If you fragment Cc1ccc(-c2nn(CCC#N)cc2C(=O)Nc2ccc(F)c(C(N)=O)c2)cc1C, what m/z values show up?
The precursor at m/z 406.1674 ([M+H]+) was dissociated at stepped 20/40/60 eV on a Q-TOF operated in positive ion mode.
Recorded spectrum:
<pre>
136.0095 / 5%
157.0901 / 24%
157.1546 / 5%
169.0787 / 26%
171.0941 / 63%
172.0889 / 29%
172.0951 / 41%
183.0926 / 51%
199.0863 / 100% (C12H11N2O+)
209.0916 / 23%
252.1138 / 99%
255.1253 / 30%
320.1064 / 5%
328.1691 / 95%
332.1072 / 20%
371.1504 / 23% (C22H19N4O2+)
389.1381 / 68% (C22H18FN4O2+)
</pre>
CCS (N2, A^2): 208.7
